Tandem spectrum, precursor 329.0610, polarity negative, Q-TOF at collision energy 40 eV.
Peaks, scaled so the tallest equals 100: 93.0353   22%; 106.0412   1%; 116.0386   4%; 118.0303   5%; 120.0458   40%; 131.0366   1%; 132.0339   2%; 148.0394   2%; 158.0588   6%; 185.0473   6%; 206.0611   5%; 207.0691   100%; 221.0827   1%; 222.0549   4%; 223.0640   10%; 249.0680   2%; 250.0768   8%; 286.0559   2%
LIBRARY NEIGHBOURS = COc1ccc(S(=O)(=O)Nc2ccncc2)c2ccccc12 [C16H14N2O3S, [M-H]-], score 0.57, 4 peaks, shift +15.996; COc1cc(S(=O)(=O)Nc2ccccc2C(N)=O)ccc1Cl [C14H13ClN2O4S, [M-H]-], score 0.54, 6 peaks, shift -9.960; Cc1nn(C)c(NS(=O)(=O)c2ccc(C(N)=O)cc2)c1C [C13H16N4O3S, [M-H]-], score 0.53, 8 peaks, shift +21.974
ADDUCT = [M-H]-
CANDIDATE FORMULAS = C16H12ClFN4O (-0.3 ppm), C8H16ClFN6O3S (+1.7 ppm), C16H14N2O4S (+2.6 ppm), C14H16FO6P (+4.3 ppm); 95 CHNOPSFCl formulas within 10 ppm
FORMULA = C16H14N2O4S
PRECURSOR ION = C16H13N2O4S-
FRAGMENTS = 116.0386 C7H4N2-; 93.0353 C6H5O-
SMILES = CS(=O)(=O)c1ccc(-c2noc(Cc3cccc(O)c3)n2)cc1
